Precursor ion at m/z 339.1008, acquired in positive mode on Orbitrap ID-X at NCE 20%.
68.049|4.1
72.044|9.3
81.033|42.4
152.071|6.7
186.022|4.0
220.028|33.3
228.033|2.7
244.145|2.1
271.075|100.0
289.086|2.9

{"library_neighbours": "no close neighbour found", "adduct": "[M+H]+", "neutral_mass": "338.0936", "candidate_formulas": "C15H18N2O5S (-0.4 ppm), C15H24ClFOS2 (-1.7 ppm), C16H11FN6O2 (+2.3 ppm), C12H16F2N2O7 (+2.9 ppm), C9H21Cl2FN4O4 (+3.4 ppm); 49 CHNOPSFCl formulas within 5 ppm", "formula": "C15H18N2O5S", "fragments": "271.075 C11H15N2O4S+; 186.022 C7H8NO3S+; 81.033 C5H5O+; 72.044 C3H6NO+; 68.049 C4H6N+", "smiles": "CN(C)C(=O)c1ccc(S(=O)(=O)N(Cc2ccco2)C2CC2)o1"}
